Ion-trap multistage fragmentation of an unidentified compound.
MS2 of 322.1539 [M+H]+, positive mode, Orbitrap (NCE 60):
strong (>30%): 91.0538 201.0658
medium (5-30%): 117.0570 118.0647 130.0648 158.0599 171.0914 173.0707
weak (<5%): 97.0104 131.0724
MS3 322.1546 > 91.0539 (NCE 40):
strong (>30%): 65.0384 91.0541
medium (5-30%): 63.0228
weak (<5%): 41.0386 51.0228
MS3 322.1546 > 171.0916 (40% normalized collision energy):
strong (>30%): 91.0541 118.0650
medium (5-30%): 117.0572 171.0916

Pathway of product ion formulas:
C19H20N3O2+ -(C12H13N3O2)-> C7H7+
C19H20N3O2+ -(C8H9NO2)-> C11H11N2+
FORMULA: C19H19N3O2
SMILES: c1ccccc1COC(=O)NC(C)c1ncc(-c2ccccc2)[nH]1
